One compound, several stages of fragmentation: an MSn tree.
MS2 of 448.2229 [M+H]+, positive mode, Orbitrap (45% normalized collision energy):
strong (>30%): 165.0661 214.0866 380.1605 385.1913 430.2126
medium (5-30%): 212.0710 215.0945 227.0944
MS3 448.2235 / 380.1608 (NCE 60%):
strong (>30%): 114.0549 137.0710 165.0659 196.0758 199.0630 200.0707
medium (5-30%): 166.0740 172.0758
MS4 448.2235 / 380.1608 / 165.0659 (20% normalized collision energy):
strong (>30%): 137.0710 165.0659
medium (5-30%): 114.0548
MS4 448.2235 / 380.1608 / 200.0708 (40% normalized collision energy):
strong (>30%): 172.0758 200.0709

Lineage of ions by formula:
C26H30N3O4+, minus C5H8 gives C21H22N3O4+, minus C13H13NO2 gives C8H9N2O2+
C26H30N3O4+, minus C5H8 gives C21H22N3O4+, minus C9H12N2O2 gives C12H10NO2+
FORMULA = C26H29N3O4
SMILES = CC1(C)C=Cc2c(ccc3c2N=C2C3(O)CC34NC(=O)C5(CCCN5C3=O)CC4C2(C)C)O1
NAME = Taichunamide H
REPORTED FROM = Aspergillus versicolor
